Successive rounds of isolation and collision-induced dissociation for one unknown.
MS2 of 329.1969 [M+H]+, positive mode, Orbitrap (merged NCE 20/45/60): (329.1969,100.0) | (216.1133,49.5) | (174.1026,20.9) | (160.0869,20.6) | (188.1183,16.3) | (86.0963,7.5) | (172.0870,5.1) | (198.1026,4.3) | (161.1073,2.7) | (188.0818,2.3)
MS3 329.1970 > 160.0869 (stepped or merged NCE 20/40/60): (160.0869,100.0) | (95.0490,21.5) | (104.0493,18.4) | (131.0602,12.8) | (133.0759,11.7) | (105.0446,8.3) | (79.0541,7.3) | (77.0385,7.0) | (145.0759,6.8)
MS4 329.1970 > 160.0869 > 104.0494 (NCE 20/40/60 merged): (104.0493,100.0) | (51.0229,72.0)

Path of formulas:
C18H25N4O2+ -(C9H15NO2)-> C9H10N3+ -(C2H4N2)-> C7H6N+
- What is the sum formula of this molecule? C18H24N4O2
- Proposed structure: Cc1cc(C)c(C#N)c(N2CCOC(C(=O)N3CCCCC3)C2)n1
- Name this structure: 4,6-dimethyl-2-[2-(piperidine-1-carbonyl)morpholin-4-yl]pyridine-3-carbonitrile
